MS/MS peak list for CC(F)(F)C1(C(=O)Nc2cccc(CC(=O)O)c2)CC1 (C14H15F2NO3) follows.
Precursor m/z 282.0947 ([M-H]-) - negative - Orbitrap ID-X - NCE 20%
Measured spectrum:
intense (>30%): 238.1042	218.0980. moderate (5-30%): 270.0941	198.0918	282.0943.
